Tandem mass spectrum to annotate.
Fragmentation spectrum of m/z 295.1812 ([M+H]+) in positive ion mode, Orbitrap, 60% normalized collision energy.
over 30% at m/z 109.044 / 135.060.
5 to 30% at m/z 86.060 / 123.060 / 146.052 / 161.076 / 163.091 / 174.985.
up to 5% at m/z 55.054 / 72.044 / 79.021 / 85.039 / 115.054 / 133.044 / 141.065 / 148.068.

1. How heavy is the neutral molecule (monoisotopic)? 294.1744
2. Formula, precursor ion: C16H24FN2O2+
3. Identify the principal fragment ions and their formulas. 163.091 C11H12F+, 146.052 C10H7F+, 135.060 C9H8F+, 123.060 C8H8F+, 109.044 C7H6F+
4. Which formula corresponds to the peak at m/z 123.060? C8H8F+
5. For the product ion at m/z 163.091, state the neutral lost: C5H12N2O2
6. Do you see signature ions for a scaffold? 109.044 = fluorobenzyl
7. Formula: C16H23FN2O2
8. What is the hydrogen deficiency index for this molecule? 6
9. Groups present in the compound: methoxy, urea, benzene ring, pyrrolidine, aryl fluoride
10. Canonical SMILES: COCC(C)NC(=O)N1CCC(Cc2ccc(F)cc2)C1
